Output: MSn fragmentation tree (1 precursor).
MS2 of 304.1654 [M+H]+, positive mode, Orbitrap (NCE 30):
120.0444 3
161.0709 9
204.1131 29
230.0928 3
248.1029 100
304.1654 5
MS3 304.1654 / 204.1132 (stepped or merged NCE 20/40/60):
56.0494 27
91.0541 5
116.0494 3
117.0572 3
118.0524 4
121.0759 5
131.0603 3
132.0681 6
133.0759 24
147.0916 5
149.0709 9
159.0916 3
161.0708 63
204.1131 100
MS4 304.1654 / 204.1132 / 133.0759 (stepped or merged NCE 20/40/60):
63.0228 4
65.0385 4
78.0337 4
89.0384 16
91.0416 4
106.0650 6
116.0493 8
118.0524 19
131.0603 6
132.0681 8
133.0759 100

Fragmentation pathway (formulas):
C16H22N3O3+, minus C5H8O2 gives C11H14N3O+, minus C3H5NO gives C8H9N2+
{"formula": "C16H21N3O3", "smiles": "CC(C)(C)OC(=O)N1CCC2(CC1)C(=O)Nc1ncccc12"}
